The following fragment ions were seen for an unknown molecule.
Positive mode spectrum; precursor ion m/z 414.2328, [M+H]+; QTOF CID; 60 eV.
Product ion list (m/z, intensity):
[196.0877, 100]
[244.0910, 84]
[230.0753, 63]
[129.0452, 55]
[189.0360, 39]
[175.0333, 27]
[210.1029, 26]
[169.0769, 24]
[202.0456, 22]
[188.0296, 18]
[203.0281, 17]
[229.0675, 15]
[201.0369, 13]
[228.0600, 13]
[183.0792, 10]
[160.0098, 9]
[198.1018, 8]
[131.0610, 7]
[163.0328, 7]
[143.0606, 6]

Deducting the [M+H]+ adduct from the precursor gives 414.2328 - 1.0073 = 413.2255 Da.
Got 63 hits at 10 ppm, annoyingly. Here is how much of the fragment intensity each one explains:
C22H31N5OS +1.4 ppm, 100%
C24H32ClN3O +5.2 ppm, 79%
C23H32N3O2P +5.6 ppm, 74%
C24H29F2N3O -5.7 ppm, 80%
m/z 160.0098: C8H4N2S+ (C22H31N5OS); unassigned (C24H29F2N3O).
C22H31N5OS was retained as the molecular formula: +1.4 ppm, RDBE 10, best fragment agreement.
My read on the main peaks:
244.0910 C13H14N3S+, loss of C9H18N2O
230.0753 C12H12N3S+, loss of C10H20N2O
203.0281 C10H7N2OS+, loss of C12H25N3
202.0456 C10H8N3S+, loss of C12H24N2O
196.0877 C12H10N3+, loss of C10H22N2OS
188.0296 C9H6N3S+, loss of C13H26N2O
175.0333 C9H7N2S+, loss of C13H25N3O
169.0769 C11H9N2+, loss of C11H23N3OS
129.0452 C8H5N2+, loss of C14H27N3OS
Matched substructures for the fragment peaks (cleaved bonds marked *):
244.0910 *CSc1nc2ccccc2nc1N1CCCC1
230.0753 *Sc1nc2ccccc2nc1N1CCCC1
203.0281 *C(=O)CSc1nc2ccccc2nc1*
196.0877 *c1nc2ccccc2nc1N1CCCC1
Name: 1-[3-(diethylamino)pyrrolidin-1-yl]-2-{[3-(pyrrolidin-1-yl)quinoxalin-2-yl]sulfanyl}ethan-1-one; Formula: C22H31N5OS; SMILES: CCN(CC)C1CCN(C(=O)CSc2nc3ccccc3nc2N2CCCC2)C1
